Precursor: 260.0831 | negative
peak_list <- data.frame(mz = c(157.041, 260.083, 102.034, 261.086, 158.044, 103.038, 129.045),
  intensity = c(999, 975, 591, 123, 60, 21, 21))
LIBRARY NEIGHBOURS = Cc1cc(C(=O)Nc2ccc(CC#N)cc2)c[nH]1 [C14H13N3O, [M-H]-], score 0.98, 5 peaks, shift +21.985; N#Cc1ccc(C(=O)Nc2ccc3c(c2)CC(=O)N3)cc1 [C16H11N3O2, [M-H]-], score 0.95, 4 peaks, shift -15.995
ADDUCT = [M-H]-
CANDIDATE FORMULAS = C16H11N3O (+0.6 ppm), C8H15N5O3S (+3.1 ppm), C8H15F4N3S (-7.3 ppm), C7H18Cl2FN5 (-7.5 ppm); 20 CHNOPSFCl formulas within 10 ppm
FORMULA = C16H11N3O
FRAGMENTS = 157.041 C9H5N2O-, 102.034 C7H4N-
GROUPS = amide, nitrile, benzene ring, indole
SMILES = N#Cc1ccc(C(=O)Nc2ccc3[nH]ccc3c2)cc1
NAME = 4-cyano-N-(1H-indol-5-yl)benzamide
INSTRUMENT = Bruker timsTOF Pro 2
COLLISION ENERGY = 20/40/60 eV combined
CCS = 176.3
